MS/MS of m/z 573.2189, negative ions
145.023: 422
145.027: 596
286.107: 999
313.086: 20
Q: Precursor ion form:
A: [2M-H]-
Q: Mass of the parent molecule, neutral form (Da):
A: 287.1133
Q: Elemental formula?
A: C14H16F3NO2
Q: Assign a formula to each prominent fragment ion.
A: 145.027 C7H4F3-
Q: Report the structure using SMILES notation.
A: OC(=O)C1CCCN(Cc2cccc(C(F)(F)F)c2)C1
Q: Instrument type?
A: Bruker timsTOF Pro 2
Q: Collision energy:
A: 60 eV
Q: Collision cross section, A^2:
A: 245.1
